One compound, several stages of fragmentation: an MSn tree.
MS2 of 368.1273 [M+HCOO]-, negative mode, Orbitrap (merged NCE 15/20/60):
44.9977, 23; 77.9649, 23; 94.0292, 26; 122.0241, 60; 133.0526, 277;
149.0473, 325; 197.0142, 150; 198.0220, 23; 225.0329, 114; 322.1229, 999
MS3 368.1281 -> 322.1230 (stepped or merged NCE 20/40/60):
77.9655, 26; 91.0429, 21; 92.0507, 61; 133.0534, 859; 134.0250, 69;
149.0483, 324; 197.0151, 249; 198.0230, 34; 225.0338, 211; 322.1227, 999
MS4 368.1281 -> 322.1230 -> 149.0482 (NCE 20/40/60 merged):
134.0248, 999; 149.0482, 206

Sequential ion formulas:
C16H22N3O5S- -(CH2O2)-> C15H20N3O3S-
Which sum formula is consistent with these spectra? C15H21N3O3S. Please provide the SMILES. CC(=O)Nc1ccc(S(=O)(=O)N2CC(N3CCCC3)C2)cc1.
